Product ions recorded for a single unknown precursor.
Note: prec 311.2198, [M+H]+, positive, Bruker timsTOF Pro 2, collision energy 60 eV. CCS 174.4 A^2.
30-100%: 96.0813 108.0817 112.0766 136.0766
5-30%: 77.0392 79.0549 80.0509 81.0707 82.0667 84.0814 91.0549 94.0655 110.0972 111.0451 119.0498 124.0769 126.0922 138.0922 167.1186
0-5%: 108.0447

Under [M+H]+, neutral M equals 311.2198 - 1.0073 = 310.2125 Da.
A 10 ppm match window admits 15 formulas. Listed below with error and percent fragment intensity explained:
C14H26N6O2 +2.6 ppm, 100%
C9H27ClN10 +5.3 ppm, 16%
C19H28F2O +5.5 ppm, 13%
C18H30O4 -6.1 ppm, 13%
C9H24F2N10 -9.1 ppm, 77%
Note: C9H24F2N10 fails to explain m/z 111.0451, but C14H26N6O2 accounts for it as C6H7O2+.
C14H26N6O2 is favoured by the fragmentation data (+2.6 ppm; RDBE 5).
Given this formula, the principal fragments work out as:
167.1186 C9H15N2O+, loss of C5H12N4O
138.0922 C8H12NO+, loss of C6H15N5O
136.0766 C8H10NO+, loss of C6H17N5O
124.0769 C7H10NO+, loss of C7H17N5O
112.0766 C6H10NO+, loss of C8H17N5O
110.0972 C7H12N+, loss of C7H15N5O2
108.0817 C7H10N+, loss of C7H17N5O2
96.0813 C6H10N+, loss of C8H17N5O2
81.0707 C6H9+, loss of C8H18N6O2
Match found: C14H26N6O2 / CNC(=O)CC1(O)CCCN(Cc2nnnn2C(C)(C)C)C1
